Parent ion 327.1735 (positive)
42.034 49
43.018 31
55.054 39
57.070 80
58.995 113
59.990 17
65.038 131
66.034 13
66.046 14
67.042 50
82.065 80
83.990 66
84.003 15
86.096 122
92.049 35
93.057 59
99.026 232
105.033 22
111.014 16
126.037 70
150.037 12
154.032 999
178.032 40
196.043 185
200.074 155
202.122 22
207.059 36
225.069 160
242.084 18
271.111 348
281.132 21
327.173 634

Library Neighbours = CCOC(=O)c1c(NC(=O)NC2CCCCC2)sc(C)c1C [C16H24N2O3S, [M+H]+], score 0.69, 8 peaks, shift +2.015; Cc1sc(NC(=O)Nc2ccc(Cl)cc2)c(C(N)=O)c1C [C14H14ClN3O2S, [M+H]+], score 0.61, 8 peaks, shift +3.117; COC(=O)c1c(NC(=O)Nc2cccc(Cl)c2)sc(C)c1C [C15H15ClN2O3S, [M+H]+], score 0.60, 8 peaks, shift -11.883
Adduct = [M+H]+
Formula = C16H26N2O3S
Precursor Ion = C16H27N2O3S+
Fragments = 271.111 C12H19N2O3S+, 225.069 C10H13N2O2S+, 200.074 C9H14NO2S+, 196.043 C9H10NO2S+, 154.032 C7H8NOS+, 86.096 C5H12N+, 65.038 C5H5+, 57.070 C4H9+
Smiles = CCOC(=O)c1cc(CC)sc1NC(=O)CCNC(C)(C)C
Instrument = Orbitrap ID-X, MSn scans merged into one pseudo-MS2
Collision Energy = stepped or merged NCE 15/20/30/40/60
